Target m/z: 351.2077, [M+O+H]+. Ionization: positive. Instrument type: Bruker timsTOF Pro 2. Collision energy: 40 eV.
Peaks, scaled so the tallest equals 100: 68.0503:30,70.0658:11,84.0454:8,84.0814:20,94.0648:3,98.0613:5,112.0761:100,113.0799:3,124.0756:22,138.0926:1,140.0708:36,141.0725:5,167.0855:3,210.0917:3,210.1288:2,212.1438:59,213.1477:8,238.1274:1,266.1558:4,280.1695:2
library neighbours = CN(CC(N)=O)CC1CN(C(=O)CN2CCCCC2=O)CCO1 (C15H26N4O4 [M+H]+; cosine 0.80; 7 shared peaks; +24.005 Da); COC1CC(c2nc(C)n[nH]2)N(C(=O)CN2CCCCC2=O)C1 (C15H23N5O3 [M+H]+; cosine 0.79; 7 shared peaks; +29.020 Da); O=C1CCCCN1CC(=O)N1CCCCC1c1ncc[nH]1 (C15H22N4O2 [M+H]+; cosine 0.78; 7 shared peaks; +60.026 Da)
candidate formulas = C19H27FN2O2 (-0.4 ppm), C22H26N2O (+3.0 ppm), C17H32FO3P (-5.4 ppm), C17H26F4N2 (+6.9 ppm); 18 CHNOPSFCl formulas within 10 ppm
formula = C22H26N2O
diagnostic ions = 84.0814 = tetrahydropyridinium (piperidine type); 70.0658 = pyrrolinium (proline/pyrrolidine immonium)
smiles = O=C(C1CC2CCC1N2)N1CCC(c2cccc3ccccc23)CC1
name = rac-(1R,2R,4S)-2-[4-(naphthalen-1-yl)piperidine-1-carbonyl]-7-azabicyclo[2.2.1]heptane
